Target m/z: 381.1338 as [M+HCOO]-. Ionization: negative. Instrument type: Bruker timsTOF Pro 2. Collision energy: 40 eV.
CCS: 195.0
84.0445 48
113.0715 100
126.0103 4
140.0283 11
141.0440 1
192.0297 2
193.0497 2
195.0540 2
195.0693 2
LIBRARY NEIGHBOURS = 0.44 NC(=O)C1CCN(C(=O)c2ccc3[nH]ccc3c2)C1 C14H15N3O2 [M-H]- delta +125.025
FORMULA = C16H21ClN4O2
FRAGMENTS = 140.0283 C7H7ClN-, 126.0103 C6H5ClN-, 113.0715 C5H9N2O-, 84.0445 C4H6NO-
SMILES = CC(=O)NC1CN(C(=O)NC2CCN(c3ccc(Cl)cc3)C2)C1
NAME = N-[1-(4-chlorophenyl)pyrrolidin-3-yl]-3-acetamidoazetidine-1-carboxamide
